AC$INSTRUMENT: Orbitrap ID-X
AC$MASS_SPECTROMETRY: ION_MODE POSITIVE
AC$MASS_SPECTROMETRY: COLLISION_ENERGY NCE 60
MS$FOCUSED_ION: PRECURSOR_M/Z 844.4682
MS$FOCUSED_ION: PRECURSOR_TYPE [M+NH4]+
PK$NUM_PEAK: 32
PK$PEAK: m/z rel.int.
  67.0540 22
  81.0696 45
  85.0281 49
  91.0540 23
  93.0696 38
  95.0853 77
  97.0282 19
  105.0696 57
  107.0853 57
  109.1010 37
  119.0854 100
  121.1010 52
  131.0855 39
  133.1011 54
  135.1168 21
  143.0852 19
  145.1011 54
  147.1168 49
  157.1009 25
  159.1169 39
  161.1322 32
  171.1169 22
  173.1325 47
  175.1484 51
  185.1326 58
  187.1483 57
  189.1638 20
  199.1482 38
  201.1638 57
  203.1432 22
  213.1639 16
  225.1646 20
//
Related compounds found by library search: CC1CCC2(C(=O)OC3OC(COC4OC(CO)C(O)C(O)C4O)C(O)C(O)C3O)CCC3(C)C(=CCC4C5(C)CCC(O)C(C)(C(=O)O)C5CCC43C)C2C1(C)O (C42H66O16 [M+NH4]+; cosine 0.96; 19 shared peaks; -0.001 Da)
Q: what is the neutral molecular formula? C42H66O16
Major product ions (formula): 187.1483 C14H19+; 185.1326 C14H17+; 119.0854 C9H11+; 105.0696 C8H9+; 95.0853 C7H11+
Identify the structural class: Triterpenoids
Structure, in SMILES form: CC1(C)CCC2(C(=O)OC3OC(COC4OC(CO)C(O)C(O)C4O)C(O)C(O)C3O)CCC3(C)C(=CCC4C5(C)CCC(O)C(C)(C(=O)O)C5CCC43C)C2C1O
